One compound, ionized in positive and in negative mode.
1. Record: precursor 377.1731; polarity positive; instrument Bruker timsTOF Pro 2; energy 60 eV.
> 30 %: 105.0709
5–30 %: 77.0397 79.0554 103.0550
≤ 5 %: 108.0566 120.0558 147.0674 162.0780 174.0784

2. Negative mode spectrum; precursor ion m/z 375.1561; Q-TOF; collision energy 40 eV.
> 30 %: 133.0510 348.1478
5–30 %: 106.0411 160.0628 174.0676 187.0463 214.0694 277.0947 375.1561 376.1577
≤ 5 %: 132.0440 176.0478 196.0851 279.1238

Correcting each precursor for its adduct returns 376.1658 from 377.1731 as [M+H]+, 376.1634 from 375.1561 as [M-H]-.
Formula: C20H20N6O2
Fragments: from the [M-H]- precursor, 348.1478 C19H18N5O2-, 176.0478 C8H6N3O2-, 160.0628 C7H6N5-, 106.0411 C5H4N3-
Smiles: Cc1ccc(CN2C(=O)CCC2C(=O)Nc2cnn(-c3ncccn3)c2)cc1
Name: 1-[(4-methylphenyl)methyl]-5-oxo-N-[1-(pyrimidin-2-yl)-1H-pyrazol-4-yl]pyrrolidine-2-carboxamide
